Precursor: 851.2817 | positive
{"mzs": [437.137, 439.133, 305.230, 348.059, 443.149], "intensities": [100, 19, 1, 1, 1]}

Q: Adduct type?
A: [2M+Na]+
Q: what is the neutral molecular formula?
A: C21H23ClN4O3
Q: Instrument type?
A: Bruker timsTOF Pro 2
Q: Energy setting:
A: 60 eV
Q: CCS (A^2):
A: 277.5
